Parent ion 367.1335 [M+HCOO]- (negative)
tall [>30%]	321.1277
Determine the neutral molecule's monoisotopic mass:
322.1351
Elemental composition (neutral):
C16H22N2O3S
SMILES:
CC(=O)Nc1ccc(S(=O)(=O)NCC2CC3CCC2C3)cc1
Structure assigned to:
N-(4-{[(bicyclo[2.2.1]hept-2-ylmethyl)amino]sulfonyl}phenyl)acetamide
Instrument:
Orbitrap ID-X
Collision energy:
NCE 20%
